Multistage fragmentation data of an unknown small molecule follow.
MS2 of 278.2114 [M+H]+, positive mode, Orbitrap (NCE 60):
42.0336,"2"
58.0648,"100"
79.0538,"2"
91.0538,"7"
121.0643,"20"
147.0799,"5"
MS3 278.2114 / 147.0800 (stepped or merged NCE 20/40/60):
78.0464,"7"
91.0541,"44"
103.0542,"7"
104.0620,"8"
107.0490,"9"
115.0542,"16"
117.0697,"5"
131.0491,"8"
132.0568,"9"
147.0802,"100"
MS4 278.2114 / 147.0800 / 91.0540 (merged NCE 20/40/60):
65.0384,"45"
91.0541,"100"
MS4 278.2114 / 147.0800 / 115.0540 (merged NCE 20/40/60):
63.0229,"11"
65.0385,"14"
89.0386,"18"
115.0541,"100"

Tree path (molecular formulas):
C17H28NO2+, minus C7H17NO gives C10H11O+, minus C3H4O gives C7H7+
C17H28NO2+, minus C7H17NO gives C10H11O+, minus CH4O gives C9H7+
1. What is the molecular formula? C17H27NO2
2. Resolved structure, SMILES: COc1ccc(C(CN(C)C)C2(O)CCCCC2)cc1
3. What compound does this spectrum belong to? venlafaxine
